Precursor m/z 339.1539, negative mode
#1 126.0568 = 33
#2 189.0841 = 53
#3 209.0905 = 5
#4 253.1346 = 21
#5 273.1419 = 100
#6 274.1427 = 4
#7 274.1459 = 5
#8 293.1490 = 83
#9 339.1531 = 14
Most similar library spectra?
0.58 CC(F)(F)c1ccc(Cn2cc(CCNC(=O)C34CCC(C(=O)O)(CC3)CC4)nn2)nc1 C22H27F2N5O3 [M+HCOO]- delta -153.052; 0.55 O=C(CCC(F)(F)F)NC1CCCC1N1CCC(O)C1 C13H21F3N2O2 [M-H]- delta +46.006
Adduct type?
[M+HCOO]-
Best-fit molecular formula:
C13H21F3N2O2
Which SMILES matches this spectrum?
CC1(O)CC(NC(=O)NC(C2CCCC2)C(F)(F)F)C1
Instrument:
Bruker timsTOF Pro 2
Collision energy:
20 eV
CCS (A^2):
173.0
